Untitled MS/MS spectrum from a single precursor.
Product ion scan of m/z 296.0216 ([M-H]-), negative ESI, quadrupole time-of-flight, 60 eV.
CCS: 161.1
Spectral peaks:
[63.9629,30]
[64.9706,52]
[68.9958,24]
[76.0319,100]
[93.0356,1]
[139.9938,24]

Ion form [M-H]-; neutral M computed as 296.0216 + 1.0073 = 297.0289.
Only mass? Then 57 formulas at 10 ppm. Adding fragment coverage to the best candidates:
C13H12FNO2S2 -1.6 ppm, 90%
C10H10F3NO4S +2.1 ppm, 100%
C5H11ClF3N5O2S +4.9 ppm, 100%
C12H11NO6S -6.2 ppm, 90%
Fragment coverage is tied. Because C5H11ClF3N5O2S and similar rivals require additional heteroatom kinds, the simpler C10H10F3NO4S is chosen (+2.1 ppm; RDBE 5).
The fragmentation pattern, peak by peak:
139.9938 C6H4O2S-, loss of C4H5F3NO2
76.0319 C6H4-, loss of C4H5F3NO4S
68.9958 CF3-, loss of C9H9NO4S
64.9706 HO2S-, loss of C10H8F3NO2
63.9629 O2S-, loss of C10H9F3NO2
Everything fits OC(=O)c1ccc(S(=O)(=O)N(C)CC(F)(F)F)cc1, a C10H10F3NO4S molecule.
